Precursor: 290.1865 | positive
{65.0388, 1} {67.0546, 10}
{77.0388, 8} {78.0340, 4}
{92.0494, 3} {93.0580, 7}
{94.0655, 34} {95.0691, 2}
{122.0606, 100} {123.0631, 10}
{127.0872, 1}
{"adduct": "[M+H]+", "formula": "C16H23N3O2", "precursor_ion": "C16H24N3O2+", "name": "N-[1-(1,5-dimethyl-1H-pyrrole-2-carbonyl)piperidin-4-yl]cyclopropanecarboxamide", "smiles": "Cc1ccc(C(=O)N2CCC(NC(=O)C3CC3)CC2)n1C", "instrument": "Bruker timsTOF Pro 2", "collision_energy": "60 eV", "ccs": "168.7"}
